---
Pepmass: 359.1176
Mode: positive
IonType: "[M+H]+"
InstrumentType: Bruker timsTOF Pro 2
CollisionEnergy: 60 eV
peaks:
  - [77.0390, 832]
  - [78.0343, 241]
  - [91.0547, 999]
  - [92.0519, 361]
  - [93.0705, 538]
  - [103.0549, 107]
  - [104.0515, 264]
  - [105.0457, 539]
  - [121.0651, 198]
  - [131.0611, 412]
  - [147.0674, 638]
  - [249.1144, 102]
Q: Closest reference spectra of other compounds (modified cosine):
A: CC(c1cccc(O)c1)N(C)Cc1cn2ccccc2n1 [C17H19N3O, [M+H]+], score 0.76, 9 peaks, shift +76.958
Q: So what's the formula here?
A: C17H18N4O3S
Q: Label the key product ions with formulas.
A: 147.0674 C7H7N4+; 121.0651 C8H9O+; 103.0549 C8H7+; 93.0705 C7H9+; 91.0547 C7H7+; 78.0343 C5H4N+; 77.0390 C6H5+
Q: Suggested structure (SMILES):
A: c1cc(CO)ccc1CS(=O)(=O)c1nnc(-c2ccccn2)n1CC
Q: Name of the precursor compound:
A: [4-({[4-ethyl-5-(pyridin-2-yl)-4H-1,2,4-triazol-3-yl]sulfonyl}methyl)phenyl]methanol
